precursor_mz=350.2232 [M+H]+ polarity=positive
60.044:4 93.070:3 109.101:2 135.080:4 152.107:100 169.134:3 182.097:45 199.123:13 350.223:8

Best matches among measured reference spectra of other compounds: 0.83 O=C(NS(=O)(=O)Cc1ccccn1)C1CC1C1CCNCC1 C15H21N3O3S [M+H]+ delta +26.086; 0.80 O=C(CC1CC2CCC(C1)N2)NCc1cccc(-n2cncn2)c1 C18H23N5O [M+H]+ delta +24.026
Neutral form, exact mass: 349.2154
Which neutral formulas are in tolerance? C22H27N3O (+1.5 ppm), C12H25F2N9O (+2.6 ppm), C20H32NO2P (-3.3 ppm); 10 CHNOPSFCl formulas within 5 ppm
What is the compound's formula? C22H27N3O
RDBE: 11
Elucidated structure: CC(NC(=O)CC1CC2CCC(C1)N2)c1ccc(-c2ccncc2)cc1
Which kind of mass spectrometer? Orbitrap ID-X
Energy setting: NCE 30
